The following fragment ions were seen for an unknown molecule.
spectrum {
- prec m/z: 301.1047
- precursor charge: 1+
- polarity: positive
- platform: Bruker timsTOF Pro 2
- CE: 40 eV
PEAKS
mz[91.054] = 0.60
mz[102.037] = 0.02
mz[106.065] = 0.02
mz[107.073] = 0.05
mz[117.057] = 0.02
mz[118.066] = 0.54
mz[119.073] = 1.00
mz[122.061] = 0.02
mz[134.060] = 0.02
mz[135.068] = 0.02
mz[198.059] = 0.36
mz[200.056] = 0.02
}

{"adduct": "[M+H]+", "formula": "C13H20N2O2S2", "groups": "tertiary amine, aniline nitrogen, sulfonamide, thioether, benzene ring", "smiles": "Cc1c(CN2CCSCC2)cccc1NS(C)(=O)=O"}
